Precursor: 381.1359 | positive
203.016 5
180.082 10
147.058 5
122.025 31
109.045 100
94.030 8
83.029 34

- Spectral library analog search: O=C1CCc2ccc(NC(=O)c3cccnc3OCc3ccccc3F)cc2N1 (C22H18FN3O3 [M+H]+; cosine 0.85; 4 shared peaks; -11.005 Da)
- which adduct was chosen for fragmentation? [M+H]+
- Anyone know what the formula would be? C20H17FN4O3
- Calc. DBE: 14
- Structure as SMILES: NC(=O)Nc1cccc(NC(=O)c2cccnc2OCc2ccccc2F)c1
- Which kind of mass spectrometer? Bruker timsTOF Pro 2
- CE: 60 eV
- CCS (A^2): 268.4
